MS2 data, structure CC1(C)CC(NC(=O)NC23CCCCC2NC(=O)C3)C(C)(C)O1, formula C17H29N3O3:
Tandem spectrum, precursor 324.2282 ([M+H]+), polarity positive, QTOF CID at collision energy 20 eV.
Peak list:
mz,intensity,formula
187.1448,999,C9H19N2O2+
324.2292,986,C17H30N3O3+
169.1345,387,C9H17N2O+
138.0923,335,C8H12NO+
109.1020,87,C8H13+
198.1244,80,C9H16N3O2+
155.1184,74,C8H15N2O+
126.1283,71,C8H16N+
306.2176,49,C17H28N3O2+
127.1125,39,C8H15O+
88.0762,36,C4H10NO+
113.0714,33,C5H9N2O+
Ion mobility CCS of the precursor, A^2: 179.4
